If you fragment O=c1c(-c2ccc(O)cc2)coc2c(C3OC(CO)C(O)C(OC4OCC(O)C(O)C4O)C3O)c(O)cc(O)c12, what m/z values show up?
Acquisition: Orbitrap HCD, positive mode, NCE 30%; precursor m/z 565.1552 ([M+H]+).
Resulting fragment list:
(73.028,131) | (115.039,26) | (271.060,21) | (283.061,92) | (287.056,24) | (295.061,137) | (313.071,999) | (337.071,209) | (351.087,24) | (367.082,214) | (379.082,96) | (397.093,275) | (415.103,630) | (433.113,648)
